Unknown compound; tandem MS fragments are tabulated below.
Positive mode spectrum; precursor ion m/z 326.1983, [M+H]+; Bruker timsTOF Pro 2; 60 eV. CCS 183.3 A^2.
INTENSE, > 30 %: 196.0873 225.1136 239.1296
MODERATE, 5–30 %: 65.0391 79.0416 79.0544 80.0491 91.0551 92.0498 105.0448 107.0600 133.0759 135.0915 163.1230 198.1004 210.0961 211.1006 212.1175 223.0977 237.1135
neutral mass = 325.1903
precursor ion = C18H24N5O+
fragments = 239.1296 C14H15N4+; 237.1135 C14H13N4+; 225.1136 C13H13N4+; 196.0873 C12H10N3+; 79.0416 C5H5N+
formula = C18H23N5O
groups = alcohol; tertiary amine; aniline nitrogen; pyridine; piperazine; pyrimidine
smiles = OCCN1CCN(c2nc(-c3ccncc3)nc3c2CCC3)CC1
name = 2-{4-[2-(pyridin-4-yl)-5H,6H,7H-cyclopenta[d]pyrimidin-4-yl]piperazin-1-yl}ethan-1-ol
